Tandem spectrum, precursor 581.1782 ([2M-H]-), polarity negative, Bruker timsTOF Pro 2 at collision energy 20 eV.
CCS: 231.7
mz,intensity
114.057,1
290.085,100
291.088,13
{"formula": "C15H17NO3S", "rdbe": "8", "smiles": "O=C(O)C1CCN(C(=O)C2SCCc3ccccc32)C1"}
